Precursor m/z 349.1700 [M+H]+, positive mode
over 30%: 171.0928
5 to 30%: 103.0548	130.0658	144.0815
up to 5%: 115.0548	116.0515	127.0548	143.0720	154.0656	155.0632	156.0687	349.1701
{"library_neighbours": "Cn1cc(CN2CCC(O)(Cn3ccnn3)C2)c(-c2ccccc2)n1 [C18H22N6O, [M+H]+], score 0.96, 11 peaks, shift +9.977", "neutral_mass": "348.1620", "candidate_formulas": "C17H24N4O2S (+2.1 ppm), C22H21FN2O (-3.1 ppm), C20H26FO2P (-7.8 ppm); 57 CHNOPSFCl formulas within 10 ppm", "formula": "C17H24N4O2S", "precursor_ion": "C17H25N4O2S+", "groups": "tertiary amine; sulfonamide; benzene ring; piperidine; pyrazole", "smiles": "Cn1cc(CN2CCC(NS(C)(=O)=O)CC2)c(-c2ccccc2)n1", "instrument": "Bruker timsTOF Pro 2", "collision_energy": "stepped 20/40/60 eV", "ccs": "182.5"}
